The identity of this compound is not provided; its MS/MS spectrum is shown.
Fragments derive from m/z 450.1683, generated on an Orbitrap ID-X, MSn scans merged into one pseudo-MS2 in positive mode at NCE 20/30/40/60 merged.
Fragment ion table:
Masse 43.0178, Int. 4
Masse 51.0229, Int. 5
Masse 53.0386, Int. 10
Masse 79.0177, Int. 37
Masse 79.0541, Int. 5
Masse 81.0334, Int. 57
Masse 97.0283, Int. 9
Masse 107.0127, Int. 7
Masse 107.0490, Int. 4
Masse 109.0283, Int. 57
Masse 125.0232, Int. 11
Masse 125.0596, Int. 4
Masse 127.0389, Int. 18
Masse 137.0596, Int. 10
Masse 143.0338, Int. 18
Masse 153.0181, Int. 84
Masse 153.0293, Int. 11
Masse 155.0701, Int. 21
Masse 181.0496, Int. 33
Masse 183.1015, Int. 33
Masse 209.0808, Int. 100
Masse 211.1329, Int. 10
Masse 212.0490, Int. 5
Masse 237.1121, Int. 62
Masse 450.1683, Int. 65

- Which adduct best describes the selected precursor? [M+H]+
- Give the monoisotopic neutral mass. 449.1621
- Which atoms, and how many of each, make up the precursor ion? C21H28N3O6S+
- Top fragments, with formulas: 237.1121 C13H17O4+; 212.0490 C8H10N3O2S+; 211.1329 C12H19O3+; 209.0808 C11H13O4+; 183.1015 C10H15O3+
- The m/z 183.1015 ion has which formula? C10H15O3+
- From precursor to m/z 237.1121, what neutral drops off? C8H11N3O2S
- State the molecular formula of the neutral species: C21H27N3O6S
- Count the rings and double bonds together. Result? 10
- Which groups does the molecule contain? amide, aniline nitrogen, sulfonamide, benzene ring
- Structural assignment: CCOc1cc(C(=O)Nc2ccc3c(c2)N(C)S(=O)(=O)N3C)cc(OCC)c1OCC
